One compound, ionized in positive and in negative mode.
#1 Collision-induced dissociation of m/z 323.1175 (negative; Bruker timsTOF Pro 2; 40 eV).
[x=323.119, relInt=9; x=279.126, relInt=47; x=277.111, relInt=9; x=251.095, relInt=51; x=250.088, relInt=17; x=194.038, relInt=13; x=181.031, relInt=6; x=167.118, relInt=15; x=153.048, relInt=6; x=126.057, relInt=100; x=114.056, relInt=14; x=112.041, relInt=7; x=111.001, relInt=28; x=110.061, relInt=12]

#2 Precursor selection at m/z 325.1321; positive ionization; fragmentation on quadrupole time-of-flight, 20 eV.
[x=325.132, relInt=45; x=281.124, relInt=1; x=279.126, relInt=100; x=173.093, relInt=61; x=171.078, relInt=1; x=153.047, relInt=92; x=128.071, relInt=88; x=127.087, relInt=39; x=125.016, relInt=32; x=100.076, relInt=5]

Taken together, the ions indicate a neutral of 324.1248 from 323.1175 as [M-H]-, 324.1248 from 325.1321 as [M+H]+.
- Neutral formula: C16H21ClN2O3
- Product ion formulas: from the [M+H]+ precursor, 279.126 C15H20ClN2O+; 173.093 C7H13N2O3+; 153.047 C9H10Cl+; 128.071 C6H10NO2+; 127.087 C6H11N2O+
- What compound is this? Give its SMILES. O=C(CN1CCCC1C(=O)O)NC(CC)c1ccc(Cl)cc1
